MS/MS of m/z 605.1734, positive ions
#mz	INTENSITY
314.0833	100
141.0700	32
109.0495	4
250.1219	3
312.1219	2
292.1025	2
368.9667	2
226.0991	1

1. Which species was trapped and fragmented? [2M+Na]+
2. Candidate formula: C15H17NO3S
3. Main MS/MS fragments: 314.0833 C15H17NNaO3S+, 141.0700 C11H9+
4. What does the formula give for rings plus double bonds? 8
5. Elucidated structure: C(c1cccc2ccccc12)S(=O)(=O)C(C)C(=O)NC
6. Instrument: Bruker timsTOF Pro 2
7. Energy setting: stepped 20/40/60 eV
8. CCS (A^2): 232.1
